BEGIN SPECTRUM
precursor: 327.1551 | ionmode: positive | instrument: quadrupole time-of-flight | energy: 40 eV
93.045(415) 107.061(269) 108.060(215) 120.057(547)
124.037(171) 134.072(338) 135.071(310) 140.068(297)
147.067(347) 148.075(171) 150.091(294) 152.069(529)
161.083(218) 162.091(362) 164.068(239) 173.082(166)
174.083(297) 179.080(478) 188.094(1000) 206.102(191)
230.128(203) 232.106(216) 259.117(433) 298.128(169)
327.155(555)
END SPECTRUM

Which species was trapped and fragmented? [M+H]+
Candidate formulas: C11H19ClN10 (-1.4 ppm), C9H23FN8S2 (+2.2 ppm), C14H17F3N6 (+3.5 ppm), C13H27O7P (-5.0 ppm), C15H23ClN4O2 (-9.6 ppm); 45 CHNOPSFCl formulas within 10 ppm
Formula: C14H17F3N6
Write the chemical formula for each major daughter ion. 188.094 C9H10N5+, 152.069 C6H9F3N+, 120.057 C6H6N3+
From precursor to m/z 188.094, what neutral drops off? C5H8F3N
Contained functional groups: tertiary amine; piperazine; pyrazole; trifluoromethyl
Structural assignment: CC(N1CCN(c2cncc(-n3cccn3)n2)CC1)C(F)(F)F
